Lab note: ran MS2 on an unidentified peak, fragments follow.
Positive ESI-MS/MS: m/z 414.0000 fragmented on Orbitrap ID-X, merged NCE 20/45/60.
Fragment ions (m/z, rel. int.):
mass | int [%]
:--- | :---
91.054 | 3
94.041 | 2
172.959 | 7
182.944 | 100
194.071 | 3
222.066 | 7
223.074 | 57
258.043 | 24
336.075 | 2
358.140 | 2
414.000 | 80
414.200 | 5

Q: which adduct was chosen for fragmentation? [M+H]+. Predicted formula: C19H13BrClN3O. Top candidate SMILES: Cc1c(C#N)c(N)c(C(=O)c2ccc(Br)cc2)n1-c1ccc(Cl)cc1. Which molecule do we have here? 4-amino-5-(4-bromobenzoyl)-1-(4-chlorophenyl)-2-methyl-1H-pyrrole-3-carbonitrile.
